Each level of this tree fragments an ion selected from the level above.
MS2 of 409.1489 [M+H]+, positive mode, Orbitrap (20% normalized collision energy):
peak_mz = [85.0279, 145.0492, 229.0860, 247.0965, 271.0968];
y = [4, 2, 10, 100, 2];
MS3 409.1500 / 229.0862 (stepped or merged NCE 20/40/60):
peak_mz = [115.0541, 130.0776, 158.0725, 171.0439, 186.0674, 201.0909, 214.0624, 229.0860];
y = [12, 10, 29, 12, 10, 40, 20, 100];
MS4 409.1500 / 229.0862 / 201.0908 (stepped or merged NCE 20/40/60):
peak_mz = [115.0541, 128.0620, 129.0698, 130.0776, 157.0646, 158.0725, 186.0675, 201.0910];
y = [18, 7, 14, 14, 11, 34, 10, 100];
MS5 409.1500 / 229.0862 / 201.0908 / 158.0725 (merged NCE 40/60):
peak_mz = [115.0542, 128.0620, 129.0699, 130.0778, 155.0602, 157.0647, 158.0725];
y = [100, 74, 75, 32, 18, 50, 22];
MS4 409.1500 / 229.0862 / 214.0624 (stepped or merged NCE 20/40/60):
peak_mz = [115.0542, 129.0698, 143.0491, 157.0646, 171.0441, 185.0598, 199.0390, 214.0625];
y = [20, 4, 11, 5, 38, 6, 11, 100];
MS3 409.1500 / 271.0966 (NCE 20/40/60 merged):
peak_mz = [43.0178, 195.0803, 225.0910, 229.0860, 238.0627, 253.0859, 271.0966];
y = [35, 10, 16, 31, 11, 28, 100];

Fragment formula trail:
C20H25O9+, minus C6H12O6 gives C14H13O3+, minus CO gives C13H13O2+, minus C2H3O gives C11H10O+
C20H25O9+, minus C6H12O6 gives C14H13O3+, minus CH3 gives C13H10O3+
C20H25O9+, minus C4H10O5 gives C16H15O4+
1. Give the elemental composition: C20H24O9
2. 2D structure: C(C)(=O)c1c(C)cc2cc(OC)cc(OC3OC(CO)C(O)C(O)C3O)c2c1O
3. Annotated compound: Torachrysone 8-O-Glucoside
